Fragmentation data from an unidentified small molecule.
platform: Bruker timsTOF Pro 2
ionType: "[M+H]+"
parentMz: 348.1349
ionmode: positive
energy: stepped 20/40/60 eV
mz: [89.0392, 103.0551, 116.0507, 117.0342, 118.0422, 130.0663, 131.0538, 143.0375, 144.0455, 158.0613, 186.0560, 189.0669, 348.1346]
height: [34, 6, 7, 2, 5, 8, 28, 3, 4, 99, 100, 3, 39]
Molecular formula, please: C20H17N3O3
Best-matching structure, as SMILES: COCc1ccc(-c2noc(-c3cc4ccccc4c(=O)n3C)n2)cc1
